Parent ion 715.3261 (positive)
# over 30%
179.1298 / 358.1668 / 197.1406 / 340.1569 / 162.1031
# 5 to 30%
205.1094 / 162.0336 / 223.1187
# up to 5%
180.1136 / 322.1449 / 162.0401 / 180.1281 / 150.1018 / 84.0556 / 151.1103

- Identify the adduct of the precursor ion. [2M+H]+
- Which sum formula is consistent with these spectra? C18H20FN5O2
- Which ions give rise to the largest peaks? 340.1569 C18H19FN5O+; 223.1187 C10H15N4O2+; 180.1136 C9H14N3O+; 162.1031 C9H12N3+
- What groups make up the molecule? amide; alcohol; benzene ring; indole; aryl fluoride
- Canonical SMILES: Cn1cnnc1C1CC(O)C(CNC(=O)c2cc3cc(F)ccc3[nH]2)C1
- Instrument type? Bruker timsTOF Pro 2
- Collision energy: 60 eV
- Collision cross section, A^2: 252.6
